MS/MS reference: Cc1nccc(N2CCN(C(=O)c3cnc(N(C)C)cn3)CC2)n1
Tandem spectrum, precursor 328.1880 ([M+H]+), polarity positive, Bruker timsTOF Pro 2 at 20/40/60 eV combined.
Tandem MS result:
80.037 → 0.249
95.061 → 0.919
122.072 → 0.239
150.067 → 1.000
219.124 → 0.094
328.189 → 0.948
